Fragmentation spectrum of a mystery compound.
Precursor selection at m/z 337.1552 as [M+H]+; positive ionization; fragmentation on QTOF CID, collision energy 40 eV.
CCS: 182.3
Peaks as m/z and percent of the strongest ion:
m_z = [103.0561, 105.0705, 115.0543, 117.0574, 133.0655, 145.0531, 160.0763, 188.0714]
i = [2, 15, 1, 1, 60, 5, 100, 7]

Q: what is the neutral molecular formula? C20H20N2O3
Best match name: N-(4-hydroxy-2,3-dihydro-1H-inden-1-yl)-2-(5-methoxy-1H-indol-3-yl)acetamide
Structure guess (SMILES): COc1ccc2[nH]cc(CC(=O)NC3CCc4c(O)cccc43)c2c1
